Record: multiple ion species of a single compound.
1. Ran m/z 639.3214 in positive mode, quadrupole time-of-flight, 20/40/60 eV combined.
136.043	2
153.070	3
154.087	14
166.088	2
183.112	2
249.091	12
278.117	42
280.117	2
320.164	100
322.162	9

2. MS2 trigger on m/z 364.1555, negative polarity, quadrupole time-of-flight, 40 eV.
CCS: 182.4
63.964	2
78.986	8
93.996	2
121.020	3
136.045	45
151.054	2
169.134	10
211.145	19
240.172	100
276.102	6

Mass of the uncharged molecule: 319.1571 from 639.3214 as [2M+H]+; 319.1573 from 364.1555 as [M+HCOO]-.
1. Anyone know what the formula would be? C13H25N3O4S
2. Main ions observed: from the [2M+H]+ precursor, 320.164 C13H26N3O4S+, 278.117 C10H20N3O4S+, 154.087 C8H12NO2+
3. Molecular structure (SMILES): CC(C)N(CCCNC(=O)C1CCC(=O)NC1)S(C)(=O)=O
